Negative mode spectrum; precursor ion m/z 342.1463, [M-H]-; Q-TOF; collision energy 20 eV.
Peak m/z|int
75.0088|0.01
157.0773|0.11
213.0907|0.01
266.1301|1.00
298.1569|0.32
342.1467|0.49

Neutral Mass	343.1532
Fragments	298.1569 C17H20N3O2-; 266.1301 C16H16N3O-; 157.0773 C10H9N2-
Formula	C18H21N3O4
Smiles	COCC1(C(=O)O)CCN(C(=O)c2ccc3nc(C)c(C)nc3c2)C1
